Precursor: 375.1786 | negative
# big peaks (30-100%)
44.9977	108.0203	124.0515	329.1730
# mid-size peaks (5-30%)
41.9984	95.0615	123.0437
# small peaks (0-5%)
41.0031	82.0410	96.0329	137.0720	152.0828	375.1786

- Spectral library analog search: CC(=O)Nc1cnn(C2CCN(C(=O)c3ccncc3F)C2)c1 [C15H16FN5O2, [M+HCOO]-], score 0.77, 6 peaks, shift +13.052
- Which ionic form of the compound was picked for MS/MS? [M+HCOO]-
- Provide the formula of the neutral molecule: C16H22N6O2
- Putative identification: N-{1-[1-(1,3,5-trimethyl-1H-pyrazole-4-carbonyl)pyrrolidin-3-yl]-1H-pyrazol-4-yl}acetamide
- Connectivity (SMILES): CC(=O)Nc1cnn(C2CCN(C(=O)c3c(C)nn(C)c3C)C2)c1
- MS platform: Orbitrap ID-X, MSn scans merged into one pseudo-MS2
- CE: merged NCE 15/20/40/60
